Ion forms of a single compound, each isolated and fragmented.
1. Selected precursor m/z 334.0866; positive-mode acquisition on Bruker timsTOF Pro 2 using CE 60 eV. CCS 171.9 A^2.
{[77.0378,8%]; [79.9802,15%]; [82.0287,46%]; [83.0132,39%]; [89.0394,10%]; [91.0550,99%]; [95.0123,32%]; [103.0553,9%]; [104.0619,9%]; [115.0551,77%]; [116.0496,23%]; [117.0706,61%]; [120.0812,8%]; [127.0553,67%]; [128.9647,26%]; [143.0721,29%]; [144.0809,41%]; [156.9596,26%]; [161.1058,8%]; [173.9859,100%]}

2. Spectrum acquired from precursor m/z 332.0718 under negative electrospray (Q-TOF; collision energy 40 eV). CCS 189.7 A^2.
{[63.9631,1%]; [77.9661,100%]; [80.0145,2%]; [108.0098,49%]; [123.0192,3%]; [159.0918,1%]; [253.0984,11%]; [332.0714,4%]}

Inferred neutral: 333.0793 from 334.0866 as [M+H]+; 333.0791 from 332.0718 as [M-H]-
1. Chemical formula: C15H15N3O4S
2. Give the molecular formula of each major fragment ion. from the [M+H]+ precursor, 128.9647 C4HO3S+, 117.0706 C9H9+, 91.0550 C7H7+, 82.0287 C4H4NO+, 79.9802 H2NO2S+
3. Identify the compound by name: 4-[3-(3-phenylpropyl)-1,2,4-oxadiazol-5-yl]furan-2-sulfonamide
4. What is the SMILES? NS(=O)(=O)c1cc(-c2nc(CCCc3ccccc3)no2)co1
